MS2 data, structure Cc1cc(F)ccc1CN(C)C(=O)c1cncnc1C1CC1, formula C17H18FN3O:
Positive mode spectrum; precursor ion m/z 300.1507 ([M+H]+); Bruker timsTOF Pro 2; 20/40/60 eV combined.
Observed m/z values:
moderate (5-30%): m/z 77.039 [C6H5+]; 103.054 [C8H7+]; 119.061 [C7H7N2+]; 148.052 [C7H6N3O+]; 162.067 [C8H8N3O+]
intense (30-100%): m/z 123.061 [C8H8F+]; 300.151 [C17H19FN3O+]
Collision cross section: 169.6
